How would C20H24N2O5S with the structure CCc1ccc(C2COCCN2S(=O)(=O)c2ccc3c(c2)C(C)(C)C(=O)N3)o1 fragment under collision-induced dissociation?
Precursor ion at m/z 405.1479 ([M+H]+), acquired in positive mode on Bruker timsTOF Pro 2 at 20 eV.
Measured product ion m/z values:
**+++, above 30% of base peak** 224.038 [C10H10NO3S+]	267.080	295.075 [C13H15N2O4S+]
**++, 5-30%** 139.076 [C8H11O2+]	181.110 [C10H15NO2+]	405.148 [C20H25N2O5S+]
**+, below 5%** 160.076 [C10H10NO+]	164.108 [C10H14NO+]	165.092 [C10H13O2+]	176.072
Collision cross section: 203.7
